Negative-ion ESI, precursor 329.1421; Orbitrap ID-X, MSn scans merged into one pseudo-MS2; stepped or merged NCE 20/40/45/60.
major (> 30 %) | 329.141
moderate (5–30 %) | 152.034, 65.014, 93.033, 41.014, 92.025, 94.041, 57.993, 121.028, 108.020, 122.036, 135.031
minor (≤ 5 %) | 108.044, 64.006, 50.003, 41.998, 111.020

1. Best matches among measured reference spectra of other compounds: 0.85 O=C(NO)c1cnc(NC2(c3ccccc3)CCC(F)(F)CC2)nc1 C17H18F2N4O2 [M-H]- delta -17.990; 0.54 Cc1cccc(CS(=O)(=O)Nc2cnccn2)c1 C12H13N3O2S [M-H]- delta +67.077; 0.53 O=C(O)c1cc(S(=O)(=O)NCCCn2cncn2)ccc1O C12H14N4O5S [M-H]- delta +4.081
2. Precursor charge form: [M-H]-
3. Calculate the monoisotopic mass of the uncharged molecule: 330.1492
4. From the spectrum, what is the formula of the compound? C17H19FN4O2
5. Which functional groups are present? amide; benzene ring; pyrimidine; aryl fluoride
6. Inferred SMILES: O=C(NO)c1cnc(NC2(c3cccc(F)c3)CCCCC2)nc1
